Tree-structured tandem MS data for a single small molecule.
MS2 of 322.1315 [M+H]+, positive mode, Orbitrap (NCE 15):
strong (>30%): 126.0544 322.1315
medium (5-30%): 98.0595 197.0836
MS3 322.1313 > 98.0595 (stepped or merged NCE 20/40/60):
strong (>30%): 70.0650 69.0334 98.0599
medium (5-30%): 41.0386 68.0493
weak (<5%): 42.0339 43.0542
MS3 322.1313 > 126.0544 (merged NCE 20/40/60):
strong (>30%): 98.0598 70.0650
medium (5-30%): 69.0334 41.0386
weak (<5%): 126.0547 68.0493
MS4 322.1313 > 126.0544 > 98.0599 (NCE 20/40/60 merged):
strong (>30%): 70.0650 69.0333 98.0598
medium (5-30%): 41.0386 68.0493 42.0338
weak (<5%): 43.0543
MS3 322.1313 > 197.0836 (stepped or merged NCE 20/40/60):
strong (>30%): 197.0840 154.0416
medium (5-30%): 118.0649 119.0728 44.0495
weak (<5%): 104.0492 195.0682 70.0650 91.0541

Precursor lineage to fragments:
C16H21ClN3O2+ -(C11H13ClN2O)-> C5H8NO+
C16H21ClN3O2+ -(C10H13ClN2)-> C6H8NO2+ -(CO)-> C5H8NO+
C16H21ClN3O2+ -(C6H7NO2)-> C10H14ClN2+
Q: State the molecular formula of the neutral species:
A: C16H20ClN3O2
Q: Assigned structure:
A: O=C(CN1CCCC1=O)N1CCN(c2cccc(Cl)c2)CC1
